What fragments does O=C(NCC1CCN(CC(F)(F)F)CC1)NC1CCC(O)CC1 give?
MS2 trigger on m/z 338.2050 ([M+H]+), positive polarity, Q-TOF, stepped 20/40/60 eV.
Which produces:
81.071 5
98.097 4
110.022 3
112.038 10
116.108 10
126.053 8
138.053 3
152.069 3
180.101 100
197.127 5
223.106 83
338.206 51
CCS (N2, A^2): 182.2
